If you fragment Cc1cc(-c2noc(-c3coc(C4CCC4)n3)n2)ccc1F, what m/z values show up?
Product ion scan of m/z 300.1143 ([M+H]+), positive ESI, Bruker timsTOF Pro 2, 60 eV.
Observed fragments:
# Strong [over 30%]
93.058,94.029,94.066,122.025,122.060,150.056
# Medium [5 to 30%]
67.055,77.040,78.034,92.050,168.067
# Weak [up to 5%]
65.039
